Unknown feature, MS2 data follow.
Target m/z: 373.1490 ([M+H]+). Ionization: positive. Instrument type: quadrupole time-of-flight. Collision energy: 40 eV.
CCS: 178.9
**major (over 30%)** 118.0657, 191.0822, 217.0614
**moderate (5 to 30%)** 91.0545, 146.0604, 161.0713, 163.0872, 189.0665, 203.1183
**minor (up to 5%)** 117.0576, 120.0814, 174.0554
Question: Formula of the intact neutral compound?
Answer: C16H19F3N4O3
Question: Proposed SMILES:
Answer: Cc1ccc(C(=O)NC2CC2)cc1NCC(=O)NC(=O)NCC(F)(F)F
